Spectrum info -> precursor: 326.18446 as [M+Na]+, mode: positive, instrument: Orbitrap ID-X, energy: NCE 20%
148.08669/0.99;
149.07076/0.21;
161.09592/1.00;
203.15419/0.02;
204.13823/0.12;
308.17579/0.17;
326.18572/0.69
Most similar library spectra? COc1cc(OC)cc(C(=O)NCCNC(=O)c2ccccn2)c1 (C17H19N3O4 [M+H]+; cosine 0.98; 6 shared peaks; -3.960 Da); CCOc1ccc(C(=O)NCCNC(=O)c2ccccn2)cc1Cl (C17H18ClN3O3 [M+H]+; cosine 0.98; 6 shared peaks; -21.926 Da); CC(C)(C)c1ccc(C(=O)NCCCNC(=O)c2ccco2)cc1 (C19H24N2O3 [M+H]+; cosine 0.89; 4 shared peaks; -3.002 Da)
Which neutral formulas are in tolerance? C17H25N3O2 (+1.9 ppm), C16H30ClNO2 (-4.2 ppm), C12H26ClN7 (+4.7 ppm); 6 CHNOPSFCl formulas within 5 ppm
Elemental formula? C17H25N3O2
